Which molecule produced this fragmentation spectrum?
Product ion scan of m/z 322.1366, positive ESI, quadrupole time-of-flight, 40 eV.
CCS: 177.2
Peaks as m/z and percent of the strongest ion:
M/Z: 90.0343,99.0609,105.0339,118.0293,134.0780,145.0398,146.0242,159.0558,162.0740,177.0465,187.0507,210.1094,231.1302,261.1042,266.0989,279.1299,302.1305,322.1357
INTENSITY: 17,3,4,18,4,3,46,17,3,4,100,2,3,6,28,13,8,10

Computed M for [M+H]+: 322.1366 - 1.0073 = 321.1293
Within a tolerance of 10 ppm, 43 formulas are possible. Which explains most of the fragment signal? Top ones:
C8H19ClF3N7O +0.5 ppm, 82%
C7H19F3N7O2P +1.0 ppm, 84%
C16H17F2N3O2 +1.4 ppm, 99%
C11H15N9O3 -1.4 ppm, 85%
Second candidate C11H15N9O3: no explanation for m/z 302.1305. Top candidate C16H17F2N3O2: C16H17FN3O2+.
Since C16H17F2N3O2 explains more fragment intensity than any rival, it was chosen (+1.4 ppm, RDBE 9).
Fragment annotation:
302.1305 C16H17FN3O2+, loss of hydrogen fluoride (FH)
187.0507 C10H7N2O2+, loss of C6H11F2N
159.0558 C9H7N2O+, loss of C7H11F2NO
134.0780 C6H10F2N+, loss of C10H8N2O2
90.0343 C6H4N+, loss of C10H14F2N2O2
Fragment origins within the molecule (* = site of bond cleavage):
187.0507 *C(=O)c1ccc(-c2nnc(C)o2)cc1
159.0558 *c1ccc(-c2nnc(C)o2)cc1
134.0780 *N1CCCCC1C(F)F
Structure: Cc1nnc(-c2ccc(C(=O)N3CCCCC3C(F)F)cc2)o1 (C16H17F2N3O2).
